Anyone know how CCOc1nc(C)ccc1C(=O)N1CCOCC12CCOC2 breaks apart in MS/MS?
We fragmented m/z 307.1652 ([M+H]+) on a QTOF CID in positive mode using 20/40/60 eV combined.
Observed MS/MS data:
80.050   9, 83.050   4, 108.045   14, 136.040   100, 164.071   49, 179.082   3, 279.135   5, 307.166   31
Ion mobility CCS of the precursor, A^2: 170.0
